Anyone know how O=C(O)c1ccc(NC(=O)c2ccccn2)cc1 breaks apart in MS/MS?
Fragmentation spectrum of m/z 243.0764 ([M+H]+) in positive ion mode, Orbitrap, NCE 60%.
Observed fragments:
|peak_mz|Relative intensity|
|---|---|
|96.0440|100|
|78.0335|17|
|120.0441|10|
|65.0383|10|
|92.0491|8|
|51.0227|4|
|110.0597|3|
